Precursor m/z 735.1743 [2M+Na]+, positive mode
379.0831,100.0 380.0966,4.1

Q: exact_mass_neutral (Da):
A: 356.0928
Q: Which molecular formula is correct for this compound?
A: C19H17ClN2O3
Q: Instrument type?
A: Bruker timsTOF Pro 2
Q: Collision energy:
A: 60 eV
Q: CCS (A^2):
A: 249.5
